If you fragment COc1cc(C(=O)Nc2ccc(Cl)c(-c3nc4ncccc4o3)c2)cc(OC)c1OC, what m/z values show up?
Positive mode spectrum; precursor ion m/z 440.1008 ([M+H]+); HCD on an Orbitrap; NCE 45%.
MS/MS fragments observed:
195.0652[999](C10H11O4+) 181.0496[672](C9H9O4+) 154.0624[562] 272.0226[385](C13H7ClN3O2+) 424.0694[163](C21H15ClN3O5+) 169.0861[136](C9H13O3+) 440.1009[119](C22H19ClN3O5+) 163.0391[111](C9H7O3+) 410.0539[100](C20H13ClN3O5+) 135.0438[92](C8H7O2+) 138.0676[78] 396.0745[49](C20H15ClN3O4+) 152.0469[46] 382.0594[44](C19H13ClN3O4+) 245.0365[43] 259.0508[40]
